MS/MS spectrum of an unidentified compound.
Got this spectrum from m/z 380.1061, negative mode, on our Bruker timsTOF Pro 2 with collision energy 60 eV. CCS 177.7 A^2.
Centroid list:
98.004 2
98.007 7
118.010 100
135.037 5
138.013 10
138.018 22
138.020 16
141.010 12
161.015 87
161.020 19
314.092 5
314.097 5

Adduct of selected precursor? [M+HCOO]-. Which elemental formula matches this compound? C16H15F2N3O3. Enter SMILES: N#Cc1cc(F)c(C(=O)N2CC3COCCC3(C(N)=O)C2)c(F)c1.
